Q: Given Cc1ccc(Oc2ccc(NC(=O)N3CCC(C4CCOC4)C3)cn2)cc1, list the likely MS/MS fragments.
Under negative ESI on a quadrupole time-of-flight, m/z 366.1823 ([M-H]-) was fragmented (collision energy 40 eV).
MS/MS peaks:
91.031/9; 134.012/12; 135.019/23; 155.061/10; 181.077/28; 225.067/100; 231.115/9; 366.183/37
Collision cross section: 205.0
